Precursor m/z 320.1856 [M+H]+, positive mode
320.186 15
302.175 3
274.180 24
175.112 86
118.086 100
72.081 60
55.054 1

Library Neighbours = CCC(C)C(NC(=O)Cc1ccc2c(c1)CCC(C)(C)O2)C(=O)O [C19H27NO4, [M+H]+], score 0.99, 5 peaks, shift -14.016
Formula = C18H25NO4
Fragments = 175.112 C12H15O+; 118.086 C5H12NO2+; 72.081 C4H10N+
Class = Organic acids and derivatives / Carboxylic acids and derivatives
Smiles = CC(C)C(NC(=O)Cc1ccc2c(c1)CCC(C)(C)O2)C(=O)O
Instrument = Orbitrap ID-X
Collision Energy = NCE 20%
